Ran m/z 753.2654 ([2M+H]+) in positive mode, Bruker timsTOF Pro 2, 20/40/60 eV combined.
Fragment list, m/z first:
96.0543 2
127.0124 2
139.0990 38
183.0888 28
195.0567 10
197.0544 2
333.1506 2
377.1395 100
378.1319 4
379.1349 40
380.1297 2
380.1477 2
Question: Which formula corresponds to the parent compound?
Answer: C18H21ClN4O3
Question: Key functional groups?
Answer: carboxylic acid; amide; benzene ring; aryl chloride
Question: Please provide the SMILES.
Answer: Cc1nnc2n1CC(C(=O)O)N(C(=O)CC(C)Cc1ccc(Cl)cc1)C2
